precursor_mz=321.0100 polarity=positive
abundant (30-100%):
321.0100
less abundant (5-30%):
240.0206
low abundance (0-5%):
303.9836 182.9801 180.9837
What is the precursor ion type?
[M+H-H2O]+
Formula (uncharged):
C14H11ClN2O4S
Which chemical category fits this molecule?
Organoheterocyclic compounds > Isoindoles and derivatives > Isoindolines
Tentative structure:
NS(=O)(=O)c1cc(C2(O)NC(=O)c3ccccc32)ccc1Cl
What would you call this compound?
chlorthalidone
Which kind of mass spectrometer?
Orbitrap ID-X
Collision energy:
20% (normalized)
